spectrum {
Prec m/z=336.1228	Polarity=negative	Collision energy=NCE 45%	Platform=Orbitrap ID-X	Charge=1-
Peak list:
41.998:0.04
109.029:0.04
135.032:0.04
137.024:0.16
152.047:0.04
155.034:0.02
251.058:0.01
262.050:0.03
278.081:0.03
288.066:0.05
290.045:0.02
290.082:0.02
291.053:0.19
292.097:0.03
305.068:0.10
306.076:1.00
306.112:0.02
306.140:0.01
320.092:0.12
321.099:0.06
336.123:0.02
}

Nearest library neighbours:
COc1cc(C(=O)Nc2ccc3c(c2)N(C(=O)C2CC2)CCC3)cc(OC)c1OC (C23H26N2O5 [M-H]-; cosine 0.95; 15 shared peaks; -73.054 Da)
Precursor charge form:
[M-H]-
Which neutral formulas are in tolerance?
C15H19F4NO3 (-0.1 ppm), C9H20F4N5O2P (+3.0 ppm), C20H19NO4 (-3.9 ppm), C16H15N7O2 (+4.0 ppm); 31 CHNOPSFCl formulas within 5 ppm
Formula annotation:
C20H19NO4
Major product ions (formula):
321.099 C19H15NO4-, 320.092 C19H14NO4-, 306.076 C18H12NO4-, 305.068 C18H11NO4-, 292.097 C18H14NO3-, 288.066 C18H10NO3-, 152.047 C8H8O3-, 41.998 CNO-
Structure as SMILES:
COc1cc(C(=O)Nc2ccc3ccccc3c2)cc(OC)c1OC
Identity:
3,4,5-trimethoxy-N-(2-naphthyl)benzamide
